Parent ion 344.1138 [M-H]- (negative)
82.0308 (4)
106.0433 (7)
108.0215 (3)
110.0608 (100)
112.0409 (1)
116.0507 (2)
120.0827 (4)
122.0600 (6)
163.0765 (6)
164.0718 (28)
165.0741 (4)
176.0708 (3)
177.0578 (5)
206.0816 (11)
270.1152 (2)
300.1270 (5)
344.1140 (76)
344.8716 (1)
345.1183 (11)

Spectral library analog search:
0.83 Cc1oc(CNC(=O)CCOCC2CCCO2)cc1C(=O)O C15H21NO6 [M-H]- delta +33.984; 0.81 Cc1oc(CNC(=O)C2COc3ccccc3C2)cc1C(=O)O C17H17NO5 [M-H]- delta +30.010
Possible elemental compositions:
C18H19NO6 (-0.5 ppm), C13H20ClF4N3O (-5.9 ppm), C17H20N3O3P (-9.1 ppm); 67 CHNOPSFCl formulas within 10 ppm
Write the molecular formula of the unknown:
C18H19NO6
Note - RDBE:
10
SMILES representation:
COc1ccc2c(c1)OCC(C(=O)NCc1cc(C(=O)O)c(C)o1)C2
Compound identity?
5-{[(7-methoxy-3,4-dihydro-2H-1-benzopyran-3-yl)formamido]methyl}-2-methylfuran-3-carboxylic acid
MS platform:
Bruker timsTOF Pro 2
Energy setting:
stepped 20/40/60 eV
Collision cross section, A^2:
197.0
